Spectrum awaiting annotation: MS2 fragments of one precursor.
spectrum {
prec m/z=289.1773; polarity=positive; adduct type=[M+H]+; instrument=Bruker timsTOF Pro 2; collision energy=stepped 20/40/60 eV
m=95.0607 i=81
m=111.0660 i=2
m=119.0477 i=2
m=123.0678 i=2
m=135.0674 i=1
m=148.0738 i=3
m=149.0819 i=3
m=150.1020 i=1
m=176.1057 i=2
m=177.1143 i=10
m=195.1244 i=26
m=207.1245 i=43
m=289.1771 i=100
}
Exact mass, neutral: 288.1699. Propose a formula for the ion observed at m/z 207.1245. C10H15N4O+. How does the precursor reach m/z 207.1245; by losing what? C4H6N2. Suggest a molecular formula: C14H20N6O. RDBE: 8. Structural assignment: Cn1cc(CNc2cc(N3CCCC3CO)ncn2)cn1. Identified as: [1-(6-{[(1-methyl-1H-pyrazol-4-yl)methyl]amino}pyrimidin-4-yl)pyrrolidin-2-yl]methanol.
